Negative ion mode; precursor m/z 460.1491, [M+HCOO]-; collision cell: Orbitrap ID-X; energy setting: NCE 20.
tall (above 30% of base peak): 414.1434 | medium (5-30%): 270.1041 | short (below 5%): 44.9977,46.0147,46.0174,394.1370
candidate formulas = C22H20F3N3O2 (+0.3 ppm), C20H17N9O2 (+0.9 ppm), C19H21N5O6 (+4.1 ppm), C10H24F3N5O9 (-4.1 ppm), C12H27ClF4N5O2P (-4.3 ppm); 72 CHNOPSFCl formulas within 5 ppm
formula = C22H20F3N3O2
groups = amide, lactam, benzene ring, indole, aryl fluoride
smiles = O=C(Cc1c[nH]c2ccc(F)cc12)NC1CCCN(Cc2ccc(F)cc2F)C1=O
